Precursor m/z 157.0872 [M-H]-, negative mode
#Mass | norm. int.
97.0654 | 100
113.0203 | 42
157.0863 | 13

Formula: C8H14O3. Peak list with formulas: 97.0654 C6H9O-. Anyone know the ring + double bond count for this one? 2. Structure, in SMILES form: CC(C)CC1(C(=O)O)COC1. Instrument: Orbitrap ID-X. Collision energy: NCE 30%.
